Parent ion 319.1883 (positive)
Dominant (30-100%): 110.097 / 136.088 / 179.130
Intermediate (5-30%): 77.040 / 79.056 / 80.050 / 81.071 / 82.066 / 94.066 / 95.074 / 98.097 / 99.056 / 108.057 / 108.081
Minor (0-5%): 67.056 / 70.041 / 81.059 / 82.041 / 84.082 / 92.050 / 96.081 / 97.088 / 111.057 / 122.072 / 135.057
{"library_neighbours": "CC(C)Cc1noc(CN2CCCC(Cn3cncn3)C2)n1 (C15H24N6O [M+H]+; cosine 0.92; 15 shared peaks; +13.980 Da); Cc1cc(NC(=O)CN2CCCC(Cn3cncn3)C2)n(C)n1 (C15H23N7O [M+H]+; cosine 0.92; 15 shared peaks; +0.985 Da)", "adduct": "[M+H]+", "formula": "C15H22N6O2", "precursor_ion": "C15H23N6O2+", "smiles": "C(CC(=O)Nc1cc(C)on1)N1CCCC(Cn2cncn2)C1", "name": "N-(5-methyl-1,2-oxazol-3-yl)-3-{3-[(1H-1,2,4-triazol-1-yl)methyl]piperidin-1-yl}propanamide", "instrument": "Bruker timsTOF Pro 2", "collision_energy": "60 eV", "ccs": "179.1"}
